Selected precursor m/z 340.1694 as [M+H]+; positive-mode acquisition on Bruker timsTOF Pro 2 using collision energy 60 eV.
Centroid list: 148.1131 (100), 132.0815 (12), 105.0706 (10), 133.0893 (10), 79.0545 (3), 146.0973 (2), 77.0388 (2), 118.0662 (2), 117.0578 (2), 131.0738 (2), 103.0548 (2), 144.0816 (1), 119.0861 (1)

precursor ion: C16H26N3O3S+
formula: C16H25N3O3S
rdbe: 6
smiles: Cc1cccc(C)c1N1CCN(S(=O)(=O)N2CCOCC2)CC1
